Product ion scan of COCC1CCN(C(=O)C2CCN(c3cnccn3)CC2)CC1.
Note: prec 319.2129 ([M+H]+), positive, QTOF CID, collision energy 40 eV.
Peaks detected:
224.1650 11
190.0982 58
172.0878 12
162.1038 82
134.0721 23
130.1233 11
108.0565 100
98.0971 14
